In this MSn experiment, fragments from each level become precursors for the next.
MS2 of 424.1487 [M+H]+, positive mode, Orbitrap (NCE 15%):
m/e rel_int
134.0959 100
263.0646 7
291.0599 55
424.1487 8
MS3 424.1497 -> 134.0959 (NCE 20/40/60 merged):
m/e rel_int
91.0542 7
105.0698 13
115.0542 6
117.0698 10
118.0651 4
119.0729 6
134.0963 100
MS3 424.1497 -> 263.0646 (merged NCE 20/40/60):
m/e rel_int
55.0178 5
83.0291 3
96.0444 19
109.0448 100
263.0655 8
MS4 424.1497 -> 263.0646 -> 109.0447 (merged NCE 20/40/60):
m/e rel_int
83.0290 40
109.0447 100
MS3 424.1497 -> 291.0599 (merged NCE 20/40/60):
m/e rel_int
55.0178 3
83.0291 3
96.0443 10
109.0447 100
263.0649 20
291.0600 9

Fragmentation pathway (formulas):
C23H23FN3O2S+ -(C14H11FN2O2S)-> C9H12N+
C23H23FN3O2S+ -(C10H11NO)-> C13H12FN2OS+ -(C6H6N2OS)-> C7H6F+
C23H23FN3O2S+ -(C9H11N)-> C14H12FN2O2S+
1. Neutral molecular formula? C23H22FN3O2S
2. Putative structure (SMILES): Cc1[nH]c(SCc2ccccc2F)nc(=O)c1CC(=O)N1CCc2ccccc2C1
